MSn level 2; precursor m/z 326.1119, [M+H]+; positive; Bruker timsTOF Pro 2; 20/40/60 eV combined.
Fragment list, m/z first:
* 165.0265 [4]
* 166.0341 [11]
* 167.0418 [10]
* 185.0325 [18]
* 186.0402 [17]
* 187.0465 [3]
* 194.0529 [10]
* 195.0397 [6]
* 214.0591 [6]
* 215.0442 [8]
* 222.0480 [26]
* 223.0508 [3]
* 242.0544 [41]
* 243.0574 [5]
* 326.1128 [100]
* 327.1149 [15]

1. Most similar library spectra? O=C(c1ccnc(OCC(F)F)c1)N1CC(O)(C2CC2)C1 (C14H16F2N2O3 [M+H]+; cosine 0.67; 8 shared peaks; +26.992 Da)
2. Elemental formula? C15H14F3N3O2
3. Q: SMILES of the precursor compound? O=C(c1ccc2nc(C(F)(F)F)cn2c1)N1CC2(CCCO2)C1
